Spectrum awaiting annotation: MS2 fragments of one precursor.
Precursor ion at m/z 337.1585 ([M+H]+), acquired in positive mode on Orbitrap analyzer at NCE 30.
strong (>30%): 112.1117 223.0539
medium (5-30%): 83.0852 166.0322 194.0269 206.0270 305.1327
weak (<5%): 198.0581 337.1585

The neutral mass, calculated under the [M+H]+ assumption, is 337.1585 - 1.0073 = 336.1512 Da.
Filtering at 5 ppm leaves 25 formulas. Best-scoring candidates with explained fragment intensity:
C15H18F2N6O +0.6 ppm, 98%
C10H24N8OS2 -0.7 ppm, 98%
C17H24N2O3S +1.4 ppm, 100%
Unlike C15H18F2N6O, C17H24N2O3S can explain m/z 166.0322, namely as C8H8NOS+.
Going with C17H24N2O3S here - most fragments fit it, +1.4 ppm off, RDBE 7.
Explaining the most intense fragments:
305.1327 C16H21N2O2S+, loss of methanol (CH4O)
223.0539 C10H11N2O2S+, loss of C7H14O
206.0270 C10H8NO2S+, loss of C7H17NO
194.0269 C9H8NO2S+, loss of C8H17NO
112.1117 C7H14N+, loss of C10H11NO3S
Final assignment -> methyl 2-{[(cyclohexylamino)acetyl]amino}-5,6-dihydro-4H-cyclopenta[b]thiophene-3-carboxylate, C17H24N2O3S, COC(=O)c1c(NC(=O)CNC2CCCCC2)sc2c1CCC2
